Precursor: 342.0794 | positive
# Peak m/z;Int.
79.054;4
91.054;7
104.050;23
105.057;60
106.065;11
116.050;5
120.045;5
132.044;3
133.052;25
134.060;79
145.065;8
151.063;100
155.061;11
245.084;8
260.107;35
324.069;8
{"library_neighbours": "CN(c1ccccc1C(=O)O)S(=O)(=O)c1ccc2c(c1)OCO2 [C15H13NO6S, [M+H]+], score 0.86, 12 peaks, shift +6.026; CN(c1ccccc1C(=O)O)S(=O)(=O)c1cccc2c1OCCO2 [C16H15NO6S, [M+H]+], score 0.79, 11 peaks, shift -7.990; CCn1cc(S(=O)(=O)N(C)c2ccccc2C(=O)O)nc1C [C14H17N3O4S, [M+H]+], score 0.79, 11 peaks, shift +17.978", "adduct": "[M+H]+", "formula": "C18H15NO4S", "fragments": "324.069 C18H14NO3S+, 151.063 C8H9NO2+, 134.060 C8H8NO+, 133.052 C8H7NO+, 106.065 C7H8N+, 105.057 C7H7N+, 104.050 C7H6N+, 91.054 C7H7+", "neutral_losses": "H2O (water) to 324.069", "smiles": "CN(c1ccccc1C(=O)O)S(=O)(=O)c1cccc2ccccc12", "instrument": "Orbitrap ID-X", "collision_energy": "stepped or merged NCE 15/20/60"}
